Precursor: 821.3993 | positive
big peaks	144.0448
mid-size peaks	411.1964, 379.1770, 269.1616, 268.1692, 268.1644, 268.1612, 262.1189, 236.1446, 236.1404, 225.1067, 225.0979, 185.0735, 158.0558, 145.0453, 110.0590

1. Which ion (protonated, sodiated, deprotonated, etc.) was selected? [2M+H]+
2. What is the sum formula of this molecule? C22H26N4O4
3. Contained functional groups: amide; methoxy; benzene ring; indole; piperidine
4. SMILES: COC1(c2nc(C3CCOCC3)no2)CCN(C(=O)c2cc3ccccc3[nH]2)CC1
5. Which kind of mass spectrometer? Bruker timsTOF Pro 2
6. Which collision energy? 60 eV
7. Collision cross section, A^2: 287.7
